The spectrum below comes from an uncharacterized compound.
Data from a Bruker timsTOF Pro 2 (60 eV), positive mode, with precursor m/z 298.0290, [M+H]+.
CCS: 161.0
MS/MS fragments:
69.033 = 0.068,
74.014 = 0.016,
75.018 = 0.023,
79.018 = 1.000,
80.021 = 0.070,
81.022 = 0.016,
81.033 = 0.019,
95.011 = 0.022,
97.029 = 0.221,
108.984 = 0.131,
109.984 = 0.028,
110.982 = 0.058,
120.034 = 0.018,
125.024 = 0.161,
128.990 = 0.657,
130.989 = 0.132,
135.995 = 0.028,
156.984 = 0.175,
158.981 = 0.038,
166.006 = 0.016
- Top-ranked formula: C13H9ClFNO4
- Notes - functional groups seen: carboxylic acid; amide; benzene ring; furan; aryl fluoride; aryl chloride
- SMILES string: O=C(O)c1ccc(CNC(=O)c2cccc(F)c2Cl)o1
